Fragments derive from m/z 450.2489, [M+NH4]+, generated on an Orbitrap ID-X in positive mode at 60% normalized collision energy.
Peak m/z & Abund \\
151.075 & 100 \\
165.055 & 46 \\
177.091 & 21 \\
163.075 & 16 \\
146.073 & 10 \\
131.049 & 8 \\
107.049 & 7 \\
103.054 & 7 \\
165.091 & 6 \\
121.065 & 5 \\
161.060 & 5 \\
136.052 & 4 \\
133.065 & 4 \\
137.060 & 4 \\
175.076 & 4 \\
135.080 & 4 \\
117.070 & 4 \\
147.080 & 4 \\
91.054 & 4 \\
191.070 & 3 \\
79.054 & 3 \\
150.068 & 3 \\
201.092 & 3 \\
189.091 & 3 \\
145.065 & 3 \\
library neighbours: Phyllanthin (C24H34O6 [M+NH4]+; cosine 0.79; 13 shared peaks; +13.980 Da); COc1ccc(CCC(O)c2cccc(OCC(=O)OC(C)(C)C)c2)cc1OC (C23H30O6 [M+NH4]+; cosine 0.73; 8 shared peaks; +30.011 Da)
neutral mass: 432.2148
formula: C24H32O7
fragments: 177.091 C11H13O2+, 165.055 C9H9O3+, 151.075 C9H11O2+
class: Lignans, neolignans and related compounds > Dibenzylbutane lignans
np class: Shikimates and Phenylpropanoids; Lignans
groups: methoxy; benzene ring
name: Niranthin
smiles: COCC(Cc1ccc(OC)c(OC)c1)C(COC)Cc1cc(OC)c2c(c1)OCO2
reported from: Phyllanthus niruri, Phyllanthus urinaria, Phyllanthus virgatus, Phyllanthus amarus
